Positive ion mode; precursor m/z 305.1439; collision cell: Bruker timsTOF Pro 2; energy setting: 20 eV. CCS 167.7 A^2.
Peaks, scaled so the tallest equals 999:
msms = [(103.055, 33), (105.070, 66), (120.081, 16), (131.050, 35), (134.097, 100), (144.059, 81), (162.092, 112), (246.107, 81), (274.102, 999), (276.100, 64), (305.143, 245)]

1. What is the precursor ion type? [M+H]+
2. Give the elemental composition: C15H20N4OS
3. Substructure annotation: amide, thioether, benzene ring
4. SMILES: CCc1nnc(SC(Cc2ccccc2)C(=O)NC)n1C
